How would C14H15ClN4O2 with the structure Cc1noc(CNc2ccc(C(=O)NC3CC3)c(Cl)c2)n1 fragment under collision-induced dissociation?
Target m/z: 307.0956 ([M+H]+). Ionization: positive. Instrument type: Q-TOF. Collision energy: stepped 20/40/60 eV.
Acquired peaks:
Minor: 123.9951 [C6H3ClN+]. Intermediate: 138.0111 [C7H5ClN+] / 111.9952 / 111.0001 [C6H4Cl+] / 102.0345 [C7H4N+] / 75.0233 [C6H3+]. Dominant: 250.0379 [C11H9ClN3O2+] / 166.0058 [C8H5ClNO+].
